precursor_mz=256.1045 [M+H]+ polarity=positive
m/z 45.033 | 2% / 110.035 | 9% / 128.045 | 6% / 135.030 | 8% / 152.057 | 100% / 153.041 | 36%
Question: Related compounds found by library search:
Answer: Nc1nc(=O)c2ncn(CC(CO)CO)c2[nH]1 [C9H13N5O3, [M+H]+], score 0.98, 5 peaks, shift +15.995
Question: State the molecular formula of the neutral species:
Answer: C9H13N5O4
Question: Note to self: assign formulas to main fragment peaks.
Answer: 152.057 C5H6N5O+; 135.030 C5H3N4O+
Question: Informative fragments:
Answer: 152.057 = protonated guanine
Question: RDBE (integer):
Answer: 6
Question: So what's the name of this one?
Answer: Ganciclovir
Question: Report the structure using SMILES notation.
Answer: C(O)C(CO)OCn1cnc2c(=O)nc(N)[nH]c21
Question: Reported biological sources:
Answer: Homo sapiens, Acremonium persicinum
Question: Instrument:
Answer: Orbitrap ID-X
Question: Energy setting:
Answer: NCE 15/20/60 merged
